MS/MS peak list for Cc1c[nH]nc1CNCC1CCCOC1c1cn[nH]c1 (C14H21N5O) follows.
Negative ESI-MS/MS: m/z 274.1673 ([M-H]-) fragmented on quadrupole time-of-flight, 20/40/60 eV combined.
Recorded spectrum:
95.0618/5% [C5H7N2-] 105.0451/4% [C6H5N2-] 106.0453/3% 106.0541/11% [C6H6N2-] 110.0725/29% [C5H8N3-] 133.0745/4% 135.0798/7% 146.0856/3% [C9H10N2-] 151.0873/29% [C8H11N2O-] 162.1043/11% [C9H12N3-] 163.0881/10% [C9H11N2O-] 180.1136/71% [C9H14N3O-] 194.1279/14% 244.1597/8% [C13H18N5-] 274.1679/100% [C14H20N5O-]
